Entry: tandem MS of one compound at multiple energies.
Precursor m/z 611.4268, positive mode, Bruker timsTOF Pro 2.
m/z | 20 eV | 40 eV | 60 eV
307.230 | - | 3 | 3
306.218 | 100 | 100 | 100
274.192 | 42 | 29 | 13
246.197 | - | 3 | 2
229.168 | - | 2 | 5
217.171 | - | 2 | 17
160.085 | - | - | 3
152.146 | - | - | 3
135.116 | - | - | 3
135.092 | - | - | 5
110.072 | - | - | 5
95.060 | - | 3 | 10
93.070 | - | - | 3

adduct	[2M+H]+
fragments	306.218 C17H28N3O2+, 274.192 C16H24N3O+
formula	C17H27N3O2
smiles	COC(C(=O)NCC1CC1C1CCCCC1)c1cnn(C)c1
name	N-{[(1R,2S)-2-cyclohexylcyclopropyl]methyl}-2-methoxy-2-(1-methyl-1H-pyrazol-4-yl)acetamide
